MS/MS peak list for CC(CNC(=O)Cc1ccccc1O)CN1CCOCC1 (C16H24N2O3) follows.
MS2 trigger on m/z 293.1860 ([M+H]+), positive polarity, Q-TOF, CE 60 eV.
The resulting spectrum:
(107.0500 100) (77.0389 26) (79.0546 17) (100.0765 10) (72.0811 2)
